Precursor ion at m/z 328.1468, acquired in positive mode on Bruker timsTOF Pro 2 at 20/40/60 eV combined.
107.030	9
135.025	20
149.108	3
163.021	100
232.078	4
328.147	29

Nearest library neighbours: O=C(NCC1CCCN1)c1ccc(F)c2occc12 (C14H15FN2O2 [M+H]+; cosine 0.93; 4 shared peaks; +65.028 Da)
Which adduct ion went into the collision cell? [M+H]+
Q: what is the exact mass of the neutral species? 327.1383
Formulas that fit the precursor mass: C10H25N5O3S2 (-1.1 ppm), C8H19F2N9OS (-1.9 ppm), C18H18FN3O2 (+3.7 ppm), C8H22FN9S2 (-8.7 ppm); 41 CHNOPSFCl formulas within 10 ppm
From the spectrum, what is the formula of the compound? C18H18FN3O2
Assign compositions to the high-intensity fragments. 232.078 C13H11FNO2+; 163.021 C9H4FO2+; 135.025 C8H4FO+; 107.030 C7H4F+
Annotation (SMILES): Cc1nn(C)cc1C1CCCN1C(=O)c1ccc(F)c2occc12
